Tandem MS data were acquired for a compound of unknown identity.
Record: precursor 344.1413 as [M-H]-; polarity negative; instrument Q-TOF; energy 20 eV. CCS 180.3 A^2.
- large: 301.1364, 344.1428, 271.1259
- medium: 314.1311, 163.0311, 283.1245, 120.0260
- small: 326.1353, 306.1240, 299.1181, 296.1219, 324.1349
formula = C18H20FN3O3
smiles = N#Cc1cc(C(=O)N2CCC(C3OCCC3C(N)=O)CC2)ccc1F
